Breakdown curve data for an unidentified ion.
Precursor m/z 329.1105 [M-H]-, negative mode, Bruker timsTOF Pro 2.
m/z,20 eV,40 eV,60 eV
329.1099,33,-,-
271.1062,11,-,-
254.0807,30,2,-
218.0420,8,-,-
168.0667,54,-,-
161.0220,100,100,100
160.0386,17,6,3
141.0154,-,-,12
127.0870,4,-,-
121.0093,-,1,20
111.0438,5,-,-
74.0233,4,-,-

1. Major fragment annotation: 271.1062 C13H14F3N2O-, 254.0807 C13H11F3NO-, 168.0667 C8H10NO3-, 161.0220 C7H4F3O-, 141.0154 C7H3F2O-, 121.0093 C7H2FO-
2. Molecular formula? C15H17F3N2O3
3. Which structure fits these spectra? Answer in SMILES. c1c(OCC(=O)NC2CCCC2C(N)=O)cccc1C(F)(F)F
